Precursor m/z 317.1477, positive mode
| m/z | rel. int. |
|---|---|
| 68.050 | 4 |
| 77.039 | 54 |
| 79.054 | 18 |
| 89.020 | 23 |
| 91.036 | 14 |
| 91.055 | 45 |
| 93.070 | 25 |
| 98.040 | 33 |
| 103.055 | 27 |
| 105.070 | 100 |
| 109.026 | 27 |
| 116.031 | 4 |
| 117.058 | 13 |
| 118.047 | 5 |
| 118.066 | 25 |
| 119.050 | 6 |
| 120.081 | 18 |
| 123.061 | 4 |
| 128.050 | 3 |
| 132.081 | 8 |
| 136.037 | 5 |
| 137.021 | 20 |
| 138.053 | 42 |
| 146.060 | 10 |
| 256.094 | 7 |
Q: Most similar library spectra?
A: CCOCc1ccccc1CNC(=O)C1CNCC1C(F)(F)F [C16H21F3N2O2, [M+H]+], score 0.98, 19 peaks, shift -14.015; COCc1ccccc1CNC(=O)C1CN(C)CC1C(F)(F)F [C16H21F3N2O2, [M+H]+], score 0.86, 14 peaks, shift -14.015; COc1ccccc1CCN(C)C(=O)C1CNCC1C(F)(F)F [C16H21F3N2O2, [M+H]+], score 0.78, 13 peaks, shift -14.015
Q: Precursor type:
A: [M+H]+
Q: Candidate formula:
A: C15H19F3N2O2
Q: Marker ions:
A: 91.055 = benzyl/tropylium; 77.039 = phenyl
Q: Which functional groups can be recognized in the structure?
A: amide, methoxy, secondary amine, benzene ring, pyrrolidine, trifluoromethyl
Q: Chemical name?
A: (3S,4S)-N-{[2-(methoxymethyl)phenyl]methyl}-4-(trifluoromethyl)pyrrolidine-3-carboxamide
Q: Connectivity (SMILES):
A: C1(C(F)(F)F)CNCC1C(=O)NCc1ccccc1COC
Q: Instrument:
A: Bruker timsTOF Pro 2
Q: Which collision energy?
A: 60 eV
Q: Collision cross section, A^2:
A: 169.7
